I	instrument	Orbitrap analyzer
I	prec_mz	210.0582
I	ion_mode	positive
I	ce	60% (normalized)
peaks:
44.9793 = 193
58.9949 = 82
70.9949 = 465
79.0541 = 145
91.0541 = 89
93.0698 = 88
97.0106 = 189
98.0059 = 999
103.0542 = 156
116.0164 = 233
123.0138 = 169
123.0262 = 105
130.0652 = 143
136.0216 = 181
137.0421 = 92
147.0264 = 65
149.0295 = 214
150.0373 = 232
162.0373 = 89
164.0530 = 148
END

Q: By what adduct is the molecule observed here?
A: [M+H]+
Q: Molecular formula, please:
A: C10H11NO2S
Q: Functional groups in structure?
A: carboxylic acid; thiazole
Q: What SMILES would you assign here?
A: O=C(O)C1C2CCC1(c1cscn1)C2
